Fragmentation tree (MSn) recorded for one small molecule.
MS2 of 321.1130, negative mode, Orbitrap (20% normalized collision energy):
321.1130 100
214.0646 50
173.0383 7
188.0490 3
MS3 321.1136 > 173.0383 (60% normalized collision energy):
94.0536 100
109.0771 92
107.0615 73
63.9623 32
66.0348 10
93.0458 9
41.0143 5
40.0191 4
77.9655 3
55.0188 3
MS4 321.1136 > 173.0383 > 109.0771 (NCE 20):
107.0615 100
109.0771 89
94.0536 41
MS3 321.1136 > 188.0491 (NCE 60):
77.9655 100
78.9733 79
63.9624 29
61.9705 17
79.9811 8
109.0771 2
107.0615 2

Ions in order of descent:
C13H17N6O2S- -(C7H8N4)-> C6H9N2O2S- -(O2S)-> C6H9N2-
C13H17N6O2S- -(C7H7N3)-> C6H10N3O2S-
adduct: [M-H]-
formula: C13H18N6O2S
smiles: C1C(NS(=O)(=O)c2c(C)nn(C)c2C)CN1c1cnccn1
